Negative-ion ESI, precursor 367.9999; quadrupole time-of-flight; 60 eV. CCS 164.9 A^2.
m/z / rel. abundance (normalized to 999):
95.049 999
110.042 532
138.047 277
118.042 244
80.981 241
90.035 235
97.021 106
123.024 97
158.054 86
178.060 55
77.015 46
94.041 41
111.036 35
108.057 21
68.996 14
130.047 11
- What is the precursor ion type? [M-H]-
- Which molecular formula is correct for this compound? C11H10F3N3O4S2
- Structure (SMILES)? Cc1cc(NS(=O)(=O)c2cc(C(=O)O)cs2)nn1CC(F)(F)F
